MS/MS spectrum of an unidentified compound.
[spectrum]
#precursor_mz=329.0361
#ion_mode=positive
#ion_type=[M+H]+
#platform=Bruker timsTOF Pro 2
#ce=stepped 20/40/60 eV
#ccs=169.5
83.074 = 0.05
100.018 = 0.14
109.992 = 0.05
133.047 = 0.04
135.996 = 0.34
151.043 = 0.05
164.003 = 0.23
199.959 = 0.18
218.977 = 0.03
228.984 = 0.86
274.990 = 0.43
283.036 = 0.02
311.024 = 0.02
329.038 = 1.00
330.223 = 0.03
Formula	C13H13ClN2O4S
Smiles	N#Cc1cc(Cl)ccc1S(=O)(=O)N(CC(=O)O)C1CCC1
